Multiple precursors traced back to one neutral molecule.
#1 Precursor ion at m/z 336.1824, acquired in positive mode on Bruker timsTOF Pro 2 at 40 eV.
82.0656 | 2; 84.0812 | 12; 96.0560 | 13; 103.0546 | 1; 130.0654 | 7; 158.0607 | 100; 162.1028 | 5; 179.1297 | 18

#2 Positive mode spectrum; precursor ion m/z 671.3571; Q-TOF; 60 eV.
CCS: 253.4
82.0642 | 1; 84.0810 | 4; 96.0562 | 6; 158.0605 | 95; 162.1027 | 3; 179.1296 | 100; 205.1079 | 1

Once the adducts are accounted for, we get 335.1751 from 336.1824 as [M+H]+; 335.1749 from 671.3571 as [2M+H]+.
Identify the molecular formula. C19H21N5O
Which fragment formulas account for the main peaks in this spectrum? from the [M+H]+ precursor, 179.1297 C9H15N4+; 158.0607 C10H8NO+; 130.0654 C9H8N+; 96.0560 C4H6N3+; 84.0812 C5H10N+
Report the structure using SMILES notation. Cc1[nH]c2ccccc2c1C(=O)N1CCC(Nc2cccnn2)CC1
